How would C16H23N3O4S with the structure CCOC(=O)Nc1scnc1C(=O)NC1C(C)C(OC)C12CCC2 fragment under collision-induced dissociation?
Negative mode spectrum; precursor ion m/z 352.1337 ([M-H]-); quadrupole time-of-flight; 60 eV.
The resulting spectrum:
65.015(29)
81.976(538)
90.010(251)
93.009(89)
95.979(113)
108.023(33)
108.986(126)
121.981(76)
122.989(999)
123.997(33)
124.982(34)
138.985(33)
151.990(27)
164.027(35)
176.040(34)
181.069(21)
196.085(24)
202.046(29)
220.017(157)
234.036(27)
